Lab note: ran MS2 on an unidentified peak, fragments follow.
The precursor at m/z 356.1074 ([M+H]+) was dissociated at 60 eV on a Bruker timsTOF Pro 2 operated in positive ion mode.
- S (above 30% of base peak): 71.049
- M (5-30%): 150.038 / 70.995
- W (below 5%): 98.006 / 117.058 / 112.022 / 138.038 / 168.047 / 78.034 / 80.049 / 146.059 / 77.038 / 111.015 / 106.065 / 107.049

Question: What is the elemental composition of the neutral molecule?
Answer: C18H17N3O3S
Question: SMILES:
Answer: C(Oc1cccc(Oc2ncccn2)c1)c1csc(C2CCCO2)n1
